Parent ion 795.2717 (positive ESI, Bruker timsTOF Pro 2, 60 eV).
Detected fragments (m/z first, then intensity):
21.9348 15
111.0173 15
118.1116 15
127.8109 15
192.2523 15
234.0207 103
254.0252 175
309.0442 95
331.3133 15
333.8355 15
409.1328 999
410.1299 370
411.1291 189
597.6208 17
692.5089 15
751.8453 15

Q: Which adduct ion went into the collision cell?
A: [2M+Na]+
Q: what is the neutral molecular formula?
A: C21H23ClN2O3
Q: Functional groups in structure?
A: amide, benzene ring, pyridine, pyrrolidine, aryl chloride
Q: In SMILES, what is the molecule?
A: c1(Oc2cccc(C(=O)N3CCC4(CC(OCC)C4)C3)n2)ccc(Cl)cc1
